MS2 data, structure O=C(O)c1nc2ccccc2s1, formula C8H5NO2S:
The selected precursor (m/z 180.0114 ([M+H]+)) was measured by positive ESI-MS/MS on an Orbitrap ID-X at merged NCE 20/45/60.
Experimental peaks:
above 30% of base peak: m/z 134.0057 [C7H4NS+]; 180.0114 [C8H6NO2S+]
5-30%: m/z 90.0336; 106.9948; 152.0162 [C7H6NOS+]
below 5%: m/z 63.0226; 81.0332; 86.0032; 127.0067
